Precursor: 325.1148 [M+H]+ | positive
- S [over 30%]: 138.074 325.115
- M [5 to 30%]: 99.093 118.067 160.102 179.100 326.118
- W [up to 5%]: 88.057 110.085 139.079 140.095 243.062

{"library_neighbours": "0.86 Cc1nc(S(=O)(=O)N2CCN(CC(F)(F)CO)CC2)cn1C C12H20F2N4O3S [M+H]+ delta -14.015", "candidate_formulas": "C13H16N4O6 (+1.7 ppm), C11H18F2N4O3S (+2.3 ppm), C13H16F4N2O3 (-6.7 ppm); 62 CHNOPSFCl formulas within 10 ppm", "formula": "C11H18F2N4O3S", "precursor_ion": "C11H19F2N4O3S+", "fragments": "160.102 C7H13FN2O+, 138.074 C5H10F2NO+, 99.093 C5H11N2+", "rdbe": "4", "name": "2,2-difluoro-3-{4-[(1-methyl-1H-pyrazol-5-yl)sulfonyl]piperazin-1-yl}propan-1-ol", "smiles": "O=S(=O)(c1ccnn1C)N1CCN(CC(F)(F)CO)CC1", "instrument": "Bruker timsTOF Pro 2", "collision_energy": "stepped 20/40/60 eV", "ccs": "168.1"}
